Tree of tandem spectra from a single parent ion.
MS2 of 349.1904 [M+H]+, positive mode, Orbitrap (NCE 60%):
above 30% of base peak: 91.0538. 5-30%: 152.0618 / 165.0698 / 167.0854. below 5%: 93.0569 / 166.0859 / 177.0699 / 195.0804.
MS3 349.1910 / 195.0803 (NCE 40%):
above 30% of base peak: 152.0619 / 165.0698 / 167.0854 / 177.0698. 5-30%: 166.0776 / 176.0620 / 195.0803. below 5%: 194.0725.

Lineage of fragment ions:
C22H25N2O2+, minus C8H14N2O gives C14H11O+
Which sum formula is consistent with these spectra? C22H24N2O2. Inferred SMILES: CCOc1cccc(CNCc2ccccn2)c1OCc1ccccc1. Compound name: 1-[2-(benzyloxy)-3-ethoxyphenyl]-N-(pyridin-2-ylmethyl)methanamine.
